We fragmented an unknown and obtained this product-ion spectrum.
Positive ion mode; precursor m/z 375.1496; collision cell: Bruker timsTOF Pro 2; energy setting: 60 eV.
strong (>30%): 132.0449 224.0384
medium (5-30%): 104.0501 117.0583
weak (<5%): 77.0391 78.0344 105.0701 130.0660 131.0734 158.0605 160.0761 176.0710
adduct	[M+H]+
neutral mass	374.1413
precursor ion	C18H23N4O3S+
fragments	224.0384 C10H10NO3S+; 132.0449 C8H6NO+; 104.0501 C7H6N+
diagnostic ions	77.0391 = phenyl
formula	C18H22N4O3S
rdbe	10
groups	amide; aniline nitrogen; sulfonamide; benzene ring; piperidine; imidazole
smiles	O=C(c1ccc(N2CCCS2(=O)=O)cc1)N1CCC(c2ncc[nH]2)CC1
